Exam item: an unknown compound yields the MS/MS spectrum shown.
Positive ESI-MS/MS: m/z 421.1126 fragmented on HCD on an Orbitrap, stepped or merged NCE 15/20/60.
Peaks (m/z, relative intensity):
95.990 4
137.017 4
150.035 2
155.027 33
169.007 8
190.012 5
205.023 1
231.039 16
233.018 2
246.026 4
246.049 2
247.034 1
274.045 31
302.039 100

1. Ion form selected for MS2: [M+H]+
2. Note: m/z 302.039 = C14H9FN3O2S+
3. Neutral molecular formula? C22H17FN4O2S
4. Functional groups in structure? amide; benzene ring; thiazole; aryl fluoride
5. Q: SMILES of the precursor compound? C1CN(C(=O)Cn2nc(-c3ccc(F)cc3)c3sc(C)nc3c2=O)c2ccccc21
